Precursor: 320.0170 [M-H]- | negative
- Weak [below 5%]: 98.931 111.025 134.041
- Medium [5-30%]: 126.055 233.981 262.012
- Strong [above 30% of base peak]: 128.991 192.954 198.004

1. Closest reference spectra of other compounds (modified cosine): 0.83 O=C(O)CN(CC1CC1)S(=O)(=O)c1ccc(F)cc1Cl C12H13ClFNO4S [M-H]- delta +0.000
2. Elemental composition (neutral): C12H13ClFNO4S
3. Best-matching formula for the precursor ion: C12H12ClFNO4S-
4. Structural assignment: O=C(O)CN(C1CCC1)S(=O)(=O)c1ccc(F)cc1Cl
5. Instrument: Bruker timsTOF Pro 2
6. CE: 40 eV
7. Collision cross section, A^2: 234.2
